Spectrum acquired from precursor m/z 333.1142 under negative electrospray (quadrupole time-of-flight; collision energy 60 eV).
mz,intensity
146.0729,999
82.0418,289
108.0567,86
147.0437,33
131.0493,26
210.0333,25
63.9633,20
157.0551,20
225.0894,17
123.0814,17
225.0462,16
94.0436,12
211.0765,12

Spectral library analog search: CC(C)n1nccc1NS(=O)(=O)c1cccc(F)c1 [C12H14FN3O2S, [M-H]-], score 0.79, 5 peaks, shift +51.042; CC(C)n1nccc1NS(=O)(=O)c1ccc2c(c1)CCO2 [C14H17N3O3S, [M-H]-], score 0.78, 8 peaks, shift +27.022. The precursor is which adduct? [M-H]-. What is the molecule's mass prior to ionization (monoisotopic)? 334.1212. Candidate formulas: C14H18N6O2S (+0.8 ppm), C13H22F4O3S (-3.3 ppm), C13H23Cl2F3N2 (+7.3 ppm), C14H15FN6O3 (+7.5 ppm), C10H24ClFN4O3S (-8.1 ppm); 72 CHNOPSFCl formulas within 10 ppm. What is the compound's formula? C14H18N6O2S. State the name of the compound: 1,3-dimethyl-N-[1-(propan-2-yl)-1H-pyrazol-5-yl]-1H-pyrazolo[3,4-b]pyridine-5-sulfonamide. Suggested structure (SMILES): Cc1nn(C)c2ncc(S(=O)(=O)Nc3ccnn3C(C)C)cc12.
